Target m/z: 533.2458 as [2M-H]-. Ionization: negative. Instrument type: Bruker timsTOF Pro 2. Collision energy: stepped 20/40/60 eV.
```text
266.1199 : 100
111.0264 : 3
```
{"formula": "C14H18FNO3", "fragments": "266.1199 C14H17FNO3-", "name": "2-fluoro-4-hydroxy-N-methyl-N-[(1r,4r)-4-hydroxycyclohexyl]benzamide", "smiles": "CN(C(=O)c1ccc(O)cc1F)C1CCC(O)CC1"}
